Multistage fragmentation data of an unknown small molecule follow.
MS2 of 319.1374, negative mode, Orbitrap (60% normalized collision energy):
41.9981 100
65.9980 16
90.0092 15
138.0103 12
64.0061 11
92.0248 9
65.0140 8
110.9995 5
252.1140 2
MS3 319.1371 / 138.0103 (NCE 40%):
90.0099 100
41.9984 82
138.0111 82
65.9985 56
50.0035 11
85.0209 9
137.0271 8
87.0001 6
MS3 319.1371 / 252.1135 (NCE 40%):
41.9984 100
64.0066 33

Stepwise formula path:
C16H17F2N4O-, minus C11H16FN gives C5HFN3O-
C16H17F2N4O-, minus CH3F2N gives C15H14N3O-
Selected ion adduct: [M-H]-
What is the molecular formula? C16H18F2N4O
Structure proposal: Cc1ccccc1CC1CN(C(=O)Nc2cnn(C(F)F)c2)C1
